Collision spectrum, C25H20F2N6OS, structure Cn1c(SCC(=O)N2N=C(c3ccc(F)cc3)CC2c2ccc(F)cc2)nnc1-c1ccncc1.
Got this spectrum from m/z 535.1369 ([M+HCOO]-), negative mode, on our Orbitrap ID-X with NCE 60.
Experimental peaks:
TALL: 44.9980 56.9803 [C2HS-] 135.0367 [C7H4FN2-] 177.0244 [C7H5N4S-] 191.0402 [C8H7N4S-] 203.0402 [C9H7N4S-] | MEDIUM: 57.9756 [CNS-] 189.0245 [C8H5N4S-]
